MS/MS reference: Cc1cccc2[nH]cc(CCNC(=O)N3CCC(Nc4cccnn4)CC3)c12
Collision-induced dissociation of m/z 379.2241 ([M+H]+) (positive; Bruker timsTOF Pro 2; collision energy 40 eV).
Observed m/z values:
82.0660 45 C5H8N+
84.0817 256 C5H10N+
96.0562 636 C4H6N3+
108.0558 30 C5H6N3+
122.0354 80
134.0720 65 C7H8N3+
143.0735 62 C10H9N+
158.0970 606 C11H12N+
162.1032 123 C9H12N3+
179.1299 237 C9H15N4+
201.1028 83 C12H13N2O+
205.1091 999 C10H13N4O+
CCS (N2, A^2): 180.2
